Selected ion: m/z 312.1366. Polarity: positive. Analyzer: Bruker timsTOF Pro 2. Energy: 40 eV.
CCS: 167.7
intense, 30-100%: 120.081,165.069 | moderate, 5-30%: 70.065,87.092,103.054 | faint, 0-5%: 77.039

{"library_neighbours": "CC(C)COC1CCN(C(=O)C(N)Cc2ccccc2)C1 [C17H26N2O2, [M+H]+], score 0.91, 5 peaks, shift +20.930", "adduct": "[M+H]+", "neutral_mass": "311.1304", "formula": "C14H21N3O3S", "fragments": "165.069 C5H13N2O2S+, 120.081 C8H10N+, 103.054 C8H7+", "smiles": "N(C1CCN(C(=O)C(N)Cc2ccccc2)C1)S(C)(=O)=O"}
